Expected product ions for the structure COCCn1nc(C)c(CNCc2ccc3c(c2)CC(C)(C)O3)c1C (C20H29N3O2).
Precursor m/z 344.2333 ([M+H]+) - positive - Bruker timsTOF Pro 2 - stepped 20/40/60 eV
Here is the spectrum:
Mass & height & Annotation \\
109.0758 & 18 & C6H9N2+ \\
119.0486 & 3 & C8H7O+ \\
123.0913 & 4 & C7H11N2+ \\
128.0605 & 2 & C10H8+ \\
135.0912 & 14 & C8H11N2+ \\
155.1183 & 5 & C8H15N2O+ \\
161.0957 & 4 & C11H13O+ \\
167.1180 & 64 & C9H15N2O+ \\
344.2332 & 100 & C20H30N3O2+ \\
